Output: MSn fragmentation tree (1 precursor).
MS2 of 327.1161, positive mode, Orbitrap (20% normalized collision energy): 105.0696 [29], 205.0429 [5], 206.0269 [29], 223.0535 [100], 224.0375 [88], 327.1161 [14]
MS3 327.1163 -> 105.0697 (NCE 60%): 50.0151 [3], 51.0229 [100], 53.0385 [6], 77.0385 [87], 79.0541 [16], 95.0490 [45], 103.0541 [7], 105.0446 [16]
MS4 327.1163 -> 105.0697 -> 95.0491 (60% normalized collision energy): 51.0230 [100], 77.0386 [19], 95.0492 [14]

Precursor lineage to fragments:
C18H19N2O2S+ -(C10H10N2O2S)-> C8H9+
adduct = [M+H]+
formula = C18H18N2O2S
smiles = Cc1sc2ccn(C)c(=O)c2c1C(=O)NC(C)c1ccccc1
name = 2,5-DIMETHYL-4-OXO-N-(1-PHENYLETHYL)-4H,5H-THIENO[3,2-C]PYRIDINE-3-CARBOXAMIDE
